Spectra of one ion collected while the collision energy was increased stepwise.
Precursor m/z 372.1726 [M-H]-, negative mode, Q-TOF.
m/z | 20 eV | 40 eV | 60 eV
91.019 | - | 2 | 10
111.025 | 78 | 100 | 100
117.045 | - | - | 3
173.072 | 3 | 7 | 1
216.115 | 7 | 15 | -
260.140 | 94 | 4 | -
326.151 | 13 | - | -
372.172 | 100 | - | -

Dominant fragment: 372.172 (C20H23FN3O3-) at low energy, 111.025 (C6H4FO-) at high energy.
- Chemical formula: C20H24FN3O3
- Proposed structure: C1CC(Oc2ccccc2F)CCN1C(=O)c1n[nH]c2c1CC(C)OC2C
